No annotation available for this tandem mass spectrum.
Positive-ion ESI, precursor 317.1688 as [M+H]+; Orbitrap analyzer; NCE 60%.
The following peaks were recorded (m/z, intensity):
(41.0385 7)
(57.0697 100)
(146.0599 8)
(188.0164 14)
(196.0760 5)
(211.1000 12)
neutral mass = 316.1609
precursor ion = C18H25N2OS+
fragments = 196.0760 C13H10NO+; 188.0164 C10H6NOS+; 57.0697 C4H9+; 41.0385 C3H5+
diagnostic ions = 57.0697 = butyl cation
formula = C18H24N2OS
rdbe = 8
class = Phenylpropanes
groups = phenol, nitrile, benzene ring
smiles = CC(C)(C)c1cc(C=C(C#N)C(N)=S)cc(C(C)(C)C)c1O
name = Tyrphostin AG 879
